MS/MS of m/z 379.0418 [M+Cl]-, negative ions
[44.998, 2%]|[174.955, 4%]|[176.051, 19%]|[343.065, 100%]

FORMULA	C18H14ClFN2O2
FRAGMENTS	343.065 C18H13ClFN2O2-
NEUTRAL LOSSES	ClH (hydrogen chloride) to 343.065
SMILES	Cc1c(Cl)cccc1NC(=O)Cc1cc(-c2ccc(F)cc2)on1
INSTRUMENT	Orbitrap ID-X
COLLISION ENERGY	NCE 20%
